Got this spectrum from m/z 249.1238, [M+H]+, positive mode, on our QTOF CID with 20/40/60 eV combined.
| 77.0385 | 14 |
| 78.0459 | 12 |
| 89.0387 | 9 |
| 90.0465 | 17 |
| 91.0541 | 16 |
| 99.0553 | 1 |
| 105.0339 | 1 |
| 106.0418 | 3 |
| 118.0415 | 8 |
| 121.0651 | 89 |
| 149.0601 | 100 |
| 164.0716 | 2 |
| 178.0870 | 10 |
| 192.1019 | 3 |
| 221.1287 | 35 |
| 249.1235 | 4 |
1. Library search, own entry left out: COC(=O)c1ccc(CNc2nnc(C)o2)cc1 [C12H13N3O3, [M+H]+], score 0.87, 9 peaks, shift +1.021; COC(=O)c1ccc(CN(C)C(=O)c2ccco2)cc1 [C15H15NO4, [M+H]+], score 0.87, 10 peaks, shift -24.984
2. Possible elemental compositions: C13H16N2O3 (+1.7 ppm), C13H19ClF2 (+8.8 ppm), C13H16F4 (-9.2 ppm); 11 CHNOPSFCl formulas within 10 ppm
3. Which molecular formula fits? C13H16N2O3
4. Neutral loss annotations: CO (carbon monoxide) to 221.1287
5. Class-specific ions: 91.0541 = benzyl/tropylium; 77.0385 = phenyl
6. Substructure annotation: ester, lactam, methoxy, tertiary amine, benzene ring, piperazine
7. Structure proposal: COC(=O)c1ccc(CN2CCNC(=O)C2)cc1
